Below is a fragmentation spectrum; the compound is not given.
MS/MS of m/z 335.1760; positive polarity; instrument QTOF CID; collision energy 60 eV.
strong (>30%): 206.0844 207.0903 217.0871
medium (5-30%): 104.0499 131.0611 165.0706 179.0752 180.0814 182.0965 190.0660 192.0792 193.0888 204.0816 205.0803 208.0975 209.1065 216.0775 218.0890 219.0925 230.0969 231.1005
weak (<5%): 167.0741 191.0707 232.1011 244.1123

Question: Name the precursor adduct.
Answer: [M+H]+
Question: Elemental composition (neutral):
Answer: C21H22N2O2
Question: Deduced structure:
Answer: c12ccccc1[nH]c(-c1ccccc1)c2NC(=O)C1CC(OCC)C1
